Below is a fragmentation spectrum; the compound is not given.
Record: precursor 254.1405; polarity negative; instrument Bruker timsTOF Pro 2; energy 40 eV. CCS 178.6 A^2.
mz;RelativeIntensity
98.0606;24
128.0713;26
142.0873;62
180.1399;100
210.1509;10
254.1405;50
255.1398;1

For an [M-H]- ion, the uncharged species has mass 254.1405 + 1.0073 = 255.1478 Da.
Filtering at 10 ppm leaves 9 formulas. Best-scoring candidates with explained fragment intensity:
C10H22FNO5 -1.7 ppm, 49%
C14H17N5 -2.4 ppm, 55%
C13H21NO4 +2.8 ppm, 99%
C7H22N5O3P +6.9 ppm, 99%
C11H18FN5O -6.9 ppm, 95%
Coverage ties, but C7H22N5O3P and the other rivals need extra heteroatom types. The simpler C13H21NO4 is right (+2.8 ppm; RDBE 4).
Main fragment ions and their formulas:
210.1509 C12H20NO2-, loss of carbon dioxide (CO2)
180.1399 C11H18NO-, loss of C2H2O3
142.0873 C7H12NO2-, loss of C6H8O2
128.0713 C6H10NO2-, loss of C7H10O2
98.0606 C5H8NO-, loss of C8H12O3
Hence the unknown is CC1(C(=O)O)CCN(C(=O)C2CCCOC2)CC1, corresponding to C13H21NO4.
